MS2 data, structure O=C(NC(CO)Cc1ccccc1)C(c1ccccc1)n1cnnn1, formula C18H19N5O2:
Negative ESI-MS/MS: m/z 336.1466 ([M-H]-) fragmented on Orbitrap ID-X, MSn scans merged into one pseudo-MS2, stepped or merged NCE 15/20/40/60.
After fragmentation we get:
# Peak m/z	Relative
41.998	759
84.009	53
91.055	57
131.061	183
147.056	111
174.066	999
176.070	149
281.128	41
